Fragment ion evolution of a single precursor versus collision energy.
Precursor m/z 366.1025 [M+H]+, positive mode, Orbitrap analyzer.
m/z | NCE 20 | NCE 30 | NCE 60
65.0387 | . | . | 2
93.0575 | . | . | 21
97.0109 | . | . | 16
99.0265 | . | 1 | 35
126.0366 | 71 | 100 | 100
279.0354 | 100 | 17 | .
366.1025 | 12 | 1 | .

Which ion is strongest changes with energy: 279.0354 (C13H12ClN2OS+) at the low end, 126.0366 (C6H8NS+) at the high end.
Question: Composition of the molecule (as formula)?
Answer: C17H20ClN3O2S
Question: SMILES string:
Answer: O=C(NCC(c1cccs1)N1CCOCC1)Nc1cccc(Cl)c1
